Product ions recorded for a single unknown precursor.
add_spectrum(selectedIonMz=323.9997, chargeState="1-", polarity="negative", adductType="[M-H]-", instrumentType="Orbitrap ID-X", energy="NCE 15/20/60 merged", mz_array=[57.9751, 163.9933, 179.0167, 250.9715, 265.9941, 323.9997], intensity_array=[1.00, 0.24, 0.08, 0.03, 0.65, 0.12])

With [M-H]- as the ion type, we get M = 323.9997 + 1.0073 = 325.0070.
Within 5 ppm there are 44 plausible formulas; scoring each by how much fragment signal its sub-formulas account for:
C15H8N3O2PS -1.6 ppm, 50%
C9H7F3N3O5P -1.7 ppm, 50%
C13H11NO5S2 -2.7 ppm, 50%
C7H10F3NO8S -2.9 ppm, 50%
Tied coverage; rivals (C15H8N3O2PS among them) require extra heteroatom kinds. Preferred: C13H11NO5S2, -2.7 ppm, RDBE 9.
Assigned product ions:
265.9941 C11H8NO3S2-, loss of C2H2O2
179.0167 C9H7O2S-, loss of C4H3NO3S
57.9751 CNS-, loss of C12H10O5S
The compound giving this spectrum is IMR-1A, C13H11NO5S2, SMILES COc1cc(C=C2SC(=S)NC2=O)ccc1OCC(=O)O.
